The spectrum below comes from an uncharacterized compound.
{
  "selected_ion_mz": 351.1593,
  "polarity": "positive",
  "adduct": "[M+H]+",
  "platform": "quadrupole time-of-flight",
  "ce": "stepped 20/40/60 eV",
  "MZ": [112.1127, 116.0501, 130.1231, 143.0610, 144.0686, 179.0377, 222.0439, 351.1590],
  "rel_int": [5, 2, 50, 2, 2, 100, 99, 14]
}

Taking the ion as [M+H]+, the neutral mass is 351.1593 - 1.0073 = 350.1520 Da.
Within 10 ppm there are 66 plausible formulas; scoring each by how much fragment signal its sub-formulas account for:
C14H26N2O6S +2.5 ppm, 97%
C17H23ClN4O2 +3.1 ppm, 100%
C16H23N4O3P +3.6 ppm, 100%
C15H19FN6O3 +5.0 ppm, 100%
On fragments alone C17H23ClN4O2 and C16H23N4O3P are a draw. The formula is C17H23ClN4O2 (+3.1 ppm, RDBE 8).
The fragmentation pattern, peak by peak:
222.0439 C10H9ClN3O+, loss of C7H15NO
179.0377 C9H8ClN2+, loss of C8H16N2O2
130.1231 C7H16NO+, loss of C10H8ClN3O
112.1127 C7H14N+, loss of C10H10ClN3O2
Explained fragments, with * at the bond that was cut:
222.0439 *C(=O)NCc1nc2cccc(Cl)c2n1C
179.0377 *Cc1nc2cccc(Cl)c2n1C
130.1231 *N1CCCC(C)(CO)C1
112.1127 *CC1(C)CCCN(*)C1
What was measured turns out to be Cn1c(CNC(=O)N2CCCC(C)(CO)C2)nc2cccc(Cl)c21, i.e. C17H23ClN4O2.
